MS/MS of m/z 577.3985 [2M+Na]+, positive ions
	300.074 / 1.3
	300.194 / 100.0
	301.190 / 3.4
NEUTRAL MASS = 277.2042
FORMULA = C17H27NO2
INSTRUMENT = Bruker timsTOF Pro 2
COLLISION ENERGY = 40 eV
CCS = 267.0
